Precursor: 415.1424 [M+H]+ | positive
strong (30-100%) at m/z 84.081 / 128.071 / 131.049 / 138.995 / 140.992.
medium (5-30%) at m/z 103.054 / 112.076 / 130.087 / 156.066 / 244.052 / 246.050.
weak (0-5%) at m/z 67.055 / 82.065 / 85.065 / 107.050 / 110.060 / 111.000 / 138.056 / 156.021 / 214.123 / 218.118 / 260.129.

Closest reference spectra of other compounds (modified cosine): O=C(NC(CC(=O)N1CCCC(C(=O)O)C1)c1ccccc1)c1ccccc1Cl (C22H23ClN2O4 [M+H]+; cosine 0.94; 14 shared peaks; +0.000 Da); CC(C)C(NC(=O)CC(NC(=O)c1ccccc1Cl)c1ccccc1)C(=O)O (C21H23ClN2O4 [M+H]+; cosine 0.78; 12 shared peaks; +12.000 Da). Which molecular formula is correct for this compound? C22H23ClN2O4. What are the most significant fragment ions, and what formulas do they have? 156.066 C7H10NO3+, 138.995 C7H4ClO+, 131.049 C9H7O+, 128.071 C6H10NO2+, 84.081 C5H10N+. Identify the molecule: 1-{3-[(2-chlorophenyl)formamido]-3-phenylpropanoyl}-3-methylpyrrolidine-3-carboxylic acid. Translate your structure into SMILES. CC1(C(=O)O)CCN(C(=O)CC(NC(=O)c2ccccc2Cl)c2ccccc2)C1. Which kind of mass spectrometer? Bruker timsTOF Pro 2. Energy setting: 40 eV. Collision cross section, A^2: 200.5.
